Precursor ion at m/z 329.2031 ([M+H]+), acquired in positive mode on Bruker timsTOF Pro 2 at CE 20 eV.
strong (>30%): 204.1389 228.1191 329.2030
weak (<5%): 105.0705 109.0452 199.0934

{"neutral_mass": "328.1951", "precursor_ion": "C20H26FN2O+", "fragments": "228.1191 C15H15FN+; 204.1389 C13H18NO+", "formula": "C20H25FN2O", "rdbe": "9", "groups": "alcohol, secondary amine, tertiary amine, benzene ring, piperidine, aryl fluoride", "name": "1-{[4-({[(2-fluorophenyl)methyl]amino}methyl)phenyl]methyl}piperidin-4-ol", "smiles": "C1(O)CCN(Cc2ccc(CNCc3ccccc3F)cc2)CC1"}
